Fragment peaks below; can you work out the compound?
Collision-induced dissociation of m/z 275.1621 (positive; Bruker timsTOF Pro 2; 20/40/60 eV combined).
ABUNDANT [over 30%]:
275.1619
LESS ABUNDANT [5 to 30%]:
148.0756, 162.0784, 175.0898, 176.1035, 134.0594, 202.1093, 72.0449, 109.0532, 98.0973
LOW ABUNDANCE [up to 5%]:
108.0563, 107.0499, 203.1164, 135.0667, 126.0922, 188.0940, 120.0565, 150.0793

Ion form [M+H]+; neutral M computed as 275.1621 - 1.0073 = 274.1548.
14 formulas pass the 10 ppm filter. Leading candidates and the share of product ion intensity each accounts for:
C10H19FN6O2 -1.9 ppm, 66%
C13H18N6O +2.2 ppm, 81%
C11H23N4O2P -3.8 ppm, 67%
C12H23ClN4O -4.4 ppm, 52%
C13H18N6O was retained as the molecular formula: +2.2 ppm, RDBE 8, best fragment agreement.
Going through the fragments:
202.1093 C10H12N5+, loss of C3H7NO
162.0784 C7H8N5+, loss of C6H11NO
135.0667 C6H7N4+, loss of C7H12N2O
126.0922 C7H12NO+, loss of C6H7N5
107.0499 C7H7O+, loss of C6H12N6
98.0973 C6H12N+, loss of C7H7N5O
72.0449 C3H6NO+, loss of C10H13N5
Solution: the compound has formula C13H18N6O and SMILES Cc1cc(N2CCCC2C(=O)N(C)C)n2ncnc2n1.
